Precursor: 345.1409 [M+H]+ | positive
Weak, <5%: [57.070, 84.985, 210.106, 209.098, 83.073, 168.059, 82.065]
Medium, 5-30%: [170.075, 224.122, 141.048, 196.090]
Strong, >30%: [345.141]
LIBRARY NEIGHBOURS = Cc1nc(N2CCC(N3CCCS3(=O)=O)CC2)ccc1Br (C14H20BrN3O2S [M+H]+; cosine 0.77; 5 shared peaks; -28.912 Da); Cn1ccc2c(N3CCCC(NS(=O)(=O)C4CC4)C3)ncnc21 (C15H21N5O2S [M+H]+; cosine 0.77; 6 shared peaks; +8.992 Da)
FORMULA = C14H24N4O2S2
FRAGMENTS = 224.122 C11H18N3S+; 196.090 C9H14N3S+; 170.075 C7H12N3S+; 141.048 C6H9N2S+; 57.070 C4H9+
RDBE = 5
SMILES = CC(C)(C)c1nnc(N2CCCC(NS(=O)(=O)C3CC3)C2)s1
INSTRUMENT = Orbitrap ID-X
COLLISION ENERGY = NCE 20/60 merged
